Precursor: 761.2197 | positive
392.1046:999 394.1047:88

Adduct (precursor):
[2M+Na]+
Deduce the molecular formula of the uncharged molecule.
C19H19N3O3S
Instrument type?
Bruker timsTOF Pro 2
Energy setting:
40 eV
Collision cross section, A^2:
268.9
